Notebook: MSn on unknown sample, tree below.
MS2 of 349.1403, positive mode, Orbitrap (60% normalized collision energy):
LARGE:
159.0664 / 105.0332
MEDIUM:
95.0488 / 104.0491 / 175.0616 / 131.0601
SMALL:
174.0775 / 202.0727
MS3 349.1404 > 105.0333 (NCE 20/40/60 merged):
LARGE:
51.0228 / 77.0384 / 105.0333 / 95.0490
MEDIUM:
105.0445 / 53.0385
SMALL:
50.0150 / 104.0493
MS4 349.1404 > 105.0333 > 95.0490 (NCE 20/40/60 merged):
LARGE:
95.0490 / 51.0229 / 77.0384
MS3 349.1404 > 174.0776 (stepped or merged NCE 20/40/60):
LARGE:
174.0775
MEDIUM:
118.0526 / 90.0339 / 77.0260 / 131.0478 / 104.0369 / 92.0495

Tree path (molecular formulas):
C18H17N6O2+ -(C11H12N6O)-> C7H5O+
C18H17N6O2+ -(C10H9NO2)-> C8H8N5+
1. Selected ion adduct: [M+H]+
2. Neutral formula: C18H16N6O2
3. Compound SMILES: c1(-c2noc(C(C)NC(=O)c3ccccc3)n2)ccc2c(c1)nnn2C
